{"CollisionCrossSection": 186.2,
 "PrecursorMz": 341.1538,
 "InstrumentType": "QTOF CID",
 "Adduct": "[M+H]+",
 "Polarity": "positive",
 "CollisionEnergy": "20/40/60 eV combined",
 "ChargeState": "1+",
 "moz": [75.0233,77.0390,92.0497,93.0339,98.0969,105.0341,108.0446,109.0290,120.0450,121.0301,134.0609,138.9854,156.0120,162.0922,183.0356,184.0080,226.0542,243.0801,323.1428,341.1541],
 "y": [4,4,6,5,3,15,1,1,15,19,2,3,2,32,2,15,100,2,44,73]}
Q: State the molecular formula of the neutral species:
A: C16H24N2O4S
Q: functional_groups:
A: amide, alcohol, sulfonamide, benzene ring, piperidine
Q: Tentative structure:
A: CC(C)NS(=O)(=O)c1ccc(C(=O)N2CCC(C)C(O)C2)cc1
Q: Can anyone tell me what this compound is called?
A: 4-(3-hydroxy-4-methylpiperidine-1-carbonyl)-N-(propan-2-yl)benzene-1-sulfonamide
